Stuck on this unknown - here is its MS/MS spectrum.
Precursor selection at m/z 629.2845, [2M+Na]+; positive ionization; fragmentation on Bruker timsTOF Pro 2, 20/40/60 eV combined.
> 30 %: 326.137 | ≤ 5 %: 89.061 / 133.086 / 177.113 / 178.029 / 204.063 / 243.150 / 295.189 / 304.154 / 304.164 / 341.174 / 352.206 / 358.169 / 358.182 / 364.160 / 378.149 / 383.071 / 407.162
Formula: C17H21NO4
Groups: carboxylic acid; amide; methoxy; benzene ring; pyrrolidine
Smiles: N1(C(=O)C2CC2c2cccc(OC)c2)CCC(C)(C(=O)O)C1
